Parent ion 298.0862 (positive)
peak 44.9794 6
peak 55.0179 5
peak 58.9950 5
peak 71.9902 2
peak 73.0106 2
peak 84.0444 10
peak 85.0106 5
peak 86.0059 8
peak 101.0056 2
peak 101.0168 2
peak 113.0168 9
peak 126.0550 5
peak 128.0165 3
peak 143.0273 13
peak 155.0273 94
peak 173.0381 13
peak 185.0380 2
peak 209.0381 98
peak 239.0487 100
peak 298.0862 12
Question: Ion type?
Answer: [M+H]+
Question: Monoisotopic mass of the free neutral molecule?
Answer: 297.0783
Question: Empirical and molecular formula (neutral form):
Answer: C12H15N3O4S
Question: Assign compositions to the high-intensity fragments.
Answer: 239.0487 C10H11N2O3S+, 209.0381 C9H9N2O2S+, 155.0273 C6H7N2OS+
Question: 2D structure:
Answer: C1C(C(=O)Nc2ncc(C3(O)COC3)s2)CN1C(C)=O
Question: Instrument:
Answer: Orbitrap ID-X, MSn scans merged into one pseudo-MS2
Question: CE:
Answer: merged NCE 15/20/40/60
